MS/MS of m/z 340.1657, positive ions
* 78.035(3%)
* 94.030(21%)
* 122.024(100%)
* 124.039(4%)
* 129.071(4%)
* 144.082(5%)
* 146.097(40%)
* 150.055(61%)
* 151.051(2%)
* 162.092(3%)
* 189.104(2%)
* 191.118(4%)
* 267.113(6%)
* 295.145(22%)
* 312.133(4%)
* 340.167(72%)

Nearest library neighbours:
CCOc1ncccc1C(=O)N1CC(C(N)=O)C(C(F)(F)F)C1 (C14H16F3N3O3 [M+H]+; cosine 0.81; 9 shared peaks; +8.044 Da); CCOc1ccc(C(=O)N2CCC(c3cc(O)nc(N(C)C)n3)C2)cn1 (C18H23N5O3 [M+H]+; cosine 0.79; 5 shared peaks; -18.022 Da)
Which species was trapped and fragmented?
[M+H]+
Formula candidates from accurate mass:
C19H21N3O3 (+0.4 ppm), C11H23ClFN7O2 (-0.5 ppm), C11H26ClN7OS (-7.0 ppm), C19H21F4N (-7.6 ppm), C15H25N5S2 (+9.7 ppm); 45 CHNOPSFCl formulas within 10 ppm
Formula:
C19H21N3O3
What's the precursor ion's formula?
C19H22N3O3+
Identify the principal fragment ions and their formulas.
295.145 C18H19N2O2+, 267.113 C16H15N2O2+, 150.055 C8H8NO2+, 146.097 C10H12N+, 144.082 C10H10N+, 124.039 C6H6NO2+, 122.024 C6H4NO2+, 94.030 C5H4NO+
Enter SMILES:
CCOc1ccc(C(=O)N2CCC(C(N)=O)(c3ccccc3)C2)cn1
Which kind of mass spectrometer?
Bruker timsTOF Pro 2
CE:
stepped 20/40/60 eV
Collision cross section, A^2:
183.8
